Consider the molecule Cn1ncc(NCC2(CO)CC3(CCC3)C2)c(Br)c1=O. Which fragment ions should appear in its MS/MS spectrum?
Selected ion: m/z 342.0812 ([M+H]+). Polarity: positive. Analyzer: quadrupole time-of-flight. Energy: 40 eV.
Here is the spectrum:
77.0389, 5 (C6H5+)
79.0545, 6 (C6H7+)
91.0545, 3 (C7H7+)
93.0700, 6 (C7H9+)
125.0583, 3
203.9771, 100 (C5H7BrN3O+)
215.9768, 3 (C6H7BrN3O+)
342.0815, 7 (C14H21BrN3O2+)
Ion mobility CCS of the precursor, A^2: 170.8
